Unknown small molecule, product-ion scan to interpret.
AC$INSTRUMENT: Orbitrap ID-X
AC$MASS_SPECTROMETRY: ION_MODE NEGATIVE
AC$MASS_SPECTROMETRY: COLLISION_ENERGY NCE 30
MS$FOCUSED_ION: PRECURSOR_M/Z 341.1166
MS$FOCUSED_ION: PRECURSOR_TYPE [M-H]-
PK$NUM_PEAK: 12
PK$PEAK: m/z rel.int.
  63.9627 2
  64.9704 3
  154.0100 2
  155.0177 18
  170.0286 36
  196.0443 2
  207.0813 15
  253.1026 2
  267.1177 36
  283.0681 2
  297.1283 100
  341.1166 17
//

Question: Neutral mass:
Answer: 342.1249
Question: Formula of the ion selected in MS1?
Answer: C15H21N2O5S-
Question: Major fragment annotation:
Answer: 297.1283 C14H21N2O3S-; 267.1177 C13H19N2O2S-; 170.0286 C7H8NO2S-
Question: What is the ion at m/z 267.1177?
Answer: C13H19N2O2S-
Question: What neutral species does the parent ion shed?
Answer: CO2 (carbon dioxide) to 297.1283
Question: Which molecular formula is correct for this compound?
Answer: C15H22N2O5S
Question: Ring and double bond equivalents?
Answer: 6
Question: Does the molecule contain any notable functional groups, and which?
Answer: carboxylic acid; tertiary amine; sulfonamide; benzene ring
Question: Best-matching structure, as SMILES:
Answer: Cc1cc(C(=O)O)ccc1S(=O)(=O)NCCN1CCCOCC1
